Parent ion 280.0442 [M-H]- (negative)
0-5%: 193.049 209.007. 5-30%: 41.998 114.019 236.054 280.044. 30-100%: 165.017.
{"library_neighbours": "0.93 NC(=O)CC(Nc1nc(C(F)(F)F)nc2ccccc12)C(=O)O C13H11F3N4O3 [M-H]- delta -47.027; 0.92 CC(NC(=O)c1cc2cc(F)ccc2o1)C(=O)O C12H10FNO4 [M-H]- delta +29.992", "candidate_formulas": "C16H11NO2S (+1.5 ppm), C8H12F5NO2S (+2.1 ppm), C13H12FNO3S (-2.5 ppm); 19 CHNOPSFCl formulas within 5 ppm", "formula": "C13H12FNO3S", "diagnostic_ions": "41.998 = cyanate", "smiles": "Cc1c(C(=O)NC(C)C(=O)O)sc2ccc(F)cc12", "instrument": "Orbitrap ID-X", "collision_energy": "NCE 20"}
